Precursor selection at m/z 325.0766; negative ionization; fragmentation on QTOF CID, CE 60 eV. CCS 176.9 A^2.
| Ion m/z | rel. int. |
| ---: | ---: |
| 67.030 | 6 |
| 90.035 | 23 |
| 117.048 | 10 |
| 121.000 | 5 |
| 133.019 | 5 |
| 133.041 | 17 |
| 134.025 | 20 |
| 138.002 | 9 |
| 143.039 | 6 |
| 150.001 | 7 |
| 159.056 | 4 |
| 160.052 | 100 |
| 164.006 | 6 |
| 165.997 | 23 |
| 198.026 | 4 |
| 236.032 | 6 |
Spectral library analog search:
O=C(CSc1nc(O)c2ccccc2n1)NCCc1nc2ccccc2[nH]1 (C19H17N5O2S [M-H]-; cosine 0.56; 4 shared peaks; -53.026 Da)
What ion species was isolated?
[M-H]-
What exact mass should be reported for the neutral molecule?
326.0837
Which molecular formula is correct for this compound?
C16H14N4O2S
Product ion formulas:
165.997 C7H4NO2S-, 150.001 C7H4NOS-, 138.002 C6H4NOS-, 90.035 C6H4N-, 67.030 C3H3N2-
Identify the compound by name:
N-(2-methanesulfinylphenyl)-4-(1H-pyrazol-1-yl)pyridine-2-carboxamide
Report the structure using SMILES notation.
CS(=O)c1ccccc1NC(=O)c1cc(-n2cccn2)ccn1
